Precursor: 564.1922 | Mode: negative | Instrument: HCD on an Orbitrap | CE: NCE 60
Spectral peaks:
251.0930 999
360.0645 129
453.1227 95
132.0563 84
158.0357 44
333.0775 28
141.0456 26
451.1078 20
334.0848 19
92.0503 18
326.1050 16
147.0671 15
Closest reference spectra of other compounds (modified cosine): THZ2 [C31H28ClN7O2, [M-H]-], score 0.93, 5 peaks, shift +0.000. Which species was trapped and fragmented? [M-H]-. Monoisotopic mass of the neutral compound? 565.1993. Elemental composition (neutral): C31H28ClN7O2. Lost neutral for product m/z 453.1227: C6H9NO. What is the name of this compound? THZ1. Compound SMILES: CN(C)CC=CC(=O)Nc1ccc(C(=O)Nc2cccc(Nc3ncc(Cl)c(-c4c[nH]c5ccccc45)n3)c2)cc1.
